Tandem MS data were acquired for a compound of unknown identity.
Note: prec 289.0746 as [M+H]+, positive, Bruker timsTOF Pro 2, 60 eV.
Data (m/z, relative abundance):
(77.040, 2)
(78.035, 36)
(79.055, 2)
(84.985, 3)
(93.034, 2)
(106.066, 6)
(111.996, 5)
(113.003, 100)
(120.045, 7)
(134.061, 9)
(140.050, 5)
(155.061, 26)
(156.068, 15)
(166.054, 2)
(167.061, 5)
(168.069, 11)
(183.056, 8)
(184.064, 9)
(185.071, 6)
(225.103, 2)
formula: C15H13ClN2O2
smiles: CC1COc2ccccc2N1C(=O)c1ccncc1Cl
name: 4-(3-chloropyridine-4-carbonyl)-3-methyl-3,4-dihydro-2H-1,4-benzoxazine
